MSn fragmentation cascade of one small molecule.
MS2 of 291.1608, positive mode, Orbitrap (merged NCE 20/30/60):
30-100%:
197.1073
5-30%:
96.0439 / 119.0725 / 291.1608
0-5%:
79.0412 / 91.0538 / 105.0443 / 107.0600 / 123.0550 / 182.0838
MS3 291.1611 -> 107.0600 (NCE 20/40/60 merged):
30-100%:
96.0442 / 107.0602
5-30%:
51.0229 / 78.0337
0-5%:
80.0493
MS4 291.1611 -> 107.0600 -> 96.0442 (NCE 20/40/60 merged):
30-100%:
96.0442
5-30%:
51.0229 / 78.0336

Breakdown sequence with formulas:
C18H19N4+ -(C12H12N2)-> C6H7N2+
Question: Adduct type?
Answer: [M+H]+
Question: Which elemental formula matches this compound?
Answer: C18H18N4
Question: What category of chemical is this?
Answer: Benzylamines
Question: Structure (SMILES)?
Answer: c1ccc(NCc2ccc(CNc3ccccn3)cc2)nc1
